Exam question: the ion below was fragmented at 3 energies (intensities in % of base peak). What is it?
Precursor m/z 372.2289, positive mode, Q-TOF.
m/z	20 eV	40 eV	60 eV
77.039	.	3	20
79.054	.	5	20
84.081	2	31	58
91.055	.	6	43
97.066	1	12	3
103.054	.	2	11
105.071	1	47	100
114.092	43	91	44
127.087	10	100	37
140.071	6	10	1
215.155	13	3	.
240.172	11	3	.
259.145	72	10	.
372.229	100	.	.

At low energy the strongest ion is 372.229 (C21H30N3O3+), but at high energy 105.071 (C8H9+) outgrows it.
Adduct	[M+H]+
Fragments	259.145 C15H19N2O2+; 240.172 C12H22N3O2+; 215.155 C14H19N2+; 140.071 C7H10NO2+; 127.087 C6H11N2O+; 114.092 C6H12NO+; 105.071 C8H9+; 103.054 C8H7+
Formula	C21H29N3O3
Smiles	O=C(CCc1ccccc1)N1CCC(NC(=O)N2CCC3(COC3)C2)CC1
